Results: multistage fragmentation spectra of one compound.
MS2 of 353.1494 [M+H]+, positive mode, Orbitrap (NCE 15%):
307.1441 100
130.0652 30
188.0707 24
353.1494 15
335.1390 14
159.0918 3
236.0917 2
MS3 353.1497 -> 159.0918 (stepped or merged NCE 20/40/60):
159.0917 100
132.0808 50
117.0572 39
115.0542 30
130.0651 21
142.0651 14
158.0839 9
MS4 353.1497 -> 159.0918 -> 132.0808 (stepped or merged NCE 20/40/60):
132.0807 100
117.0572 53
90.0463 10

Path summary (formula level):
C20H21N2O4+ -(C10H10O4)-> C10H11N2+ -(CHN)-> C9H10N+
FORMULA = C20H20N2O4
CLASS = Carboxylic acids and derivatives / Amino acids, peptides, and analogues
SMILES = Cc1ccccc1OCC(=O)NC(Cc1c[nH]c2ccccc12)C(=O)O
